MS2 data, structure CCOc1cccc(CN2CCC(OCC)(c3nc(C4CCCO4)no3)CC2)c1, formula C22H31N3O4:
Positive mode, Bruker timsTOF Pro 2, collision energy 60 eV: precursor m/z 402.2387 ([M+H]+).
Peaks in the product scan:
- s 30-100%: 91.054 107.049 135.081
- m 5-30%: 77.039 79.054
- w 0-5%: 71.049 105.070 110.060
Ion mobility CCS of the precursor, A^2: 200.5
